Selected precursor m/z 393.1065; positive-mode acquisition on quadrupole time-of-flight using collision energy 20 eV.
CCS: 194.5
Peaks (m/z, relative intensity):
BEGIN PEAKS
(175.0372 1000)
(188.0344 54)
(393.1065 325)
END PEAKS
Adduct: [M+H]+. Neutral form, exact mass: 392.0984. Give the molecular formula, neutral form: C19H15F3N2O4. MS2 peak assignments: 188.0344 C10H6NO3+; 175.0372 C8H6F3O+. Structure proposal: CN(Cc1ccc(OC(F)(F)F)cc1)C(=O)c1ccc2c(c1)C(=O)N(C)C2=O.
